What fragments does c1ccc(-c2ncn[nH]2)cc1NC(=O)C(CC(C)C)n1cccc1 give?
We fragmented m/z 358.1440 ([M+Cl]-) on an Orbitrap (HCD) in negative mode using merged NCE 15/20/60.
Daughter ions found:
(322.1672, 1.00) C18H20N5O- / (159.0667, 0.38) / (185.0459, 0.24) C9H5N4O- / (66.0343, 0.18) C4H4N- / (358.1441, 0.05) / (158.0590, 0.02) C8H6N4-
